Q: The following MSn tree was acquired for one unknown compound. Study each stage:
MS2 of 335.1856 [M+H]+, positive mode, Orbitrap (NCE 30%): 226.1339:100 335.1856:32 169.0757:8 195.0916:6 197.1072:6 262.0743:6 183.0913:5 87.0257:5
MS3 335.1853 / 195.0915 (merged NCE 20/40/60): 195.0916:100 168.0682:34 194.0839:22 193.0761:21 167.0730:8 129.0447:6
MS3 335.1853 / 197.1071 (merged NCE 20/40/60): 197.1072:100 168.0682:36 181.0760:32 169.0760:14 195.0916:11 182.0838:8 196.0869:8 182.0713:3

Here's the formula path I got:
C20H23N4O+, minus C7H12N2O gives C13H11N2+
C20H23N4O+, minus C7H10N2O gives C13H13N2+
formula	C20H22N4O
smiles	c1(CN2CCC(c3ccc4cccnc4n3)CC2)cc(C2CC2)on1
